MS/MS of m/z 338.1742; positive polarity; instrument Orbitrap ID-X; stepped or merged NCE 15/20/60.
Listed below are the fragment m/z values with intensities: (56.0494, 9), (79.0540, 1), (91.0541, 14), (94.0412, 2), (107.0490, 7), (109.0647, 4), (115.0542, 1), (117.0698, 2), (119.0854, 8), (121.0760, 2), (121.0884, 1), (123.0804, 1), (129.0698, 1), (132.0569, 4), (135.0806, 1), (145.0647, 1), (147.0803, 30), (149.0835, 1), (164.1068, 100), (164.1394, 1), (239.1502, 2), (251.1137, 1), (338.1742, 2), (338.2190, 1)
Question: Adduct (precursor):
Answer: [M+H]+
Question: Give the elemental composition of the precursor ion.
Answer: C21H24NO3+
Question: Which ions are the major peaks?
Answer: 164.1068 C10H14NO+, 147.0803 C10H11O+, 132.0569 C9H8O+, 119.0854 C9H11+, 109.0647 C7H9O+, 107.0490 C7H7O+, 91.0541 C7H7+, 56.0494 C3H6N+
Question: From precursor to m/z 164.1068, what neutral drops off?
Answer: C11H10O2
Question: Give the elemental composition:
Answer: C21H23NO3
Question: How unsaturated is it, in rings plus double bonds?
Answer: 11
Question: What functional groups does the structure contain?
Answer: amide; phenol; methoxy; benzene ring
Question: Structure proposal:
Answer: COc1cccc(C2(NC(=O)C3CCCc4c(O)cccc43)CC2)c1
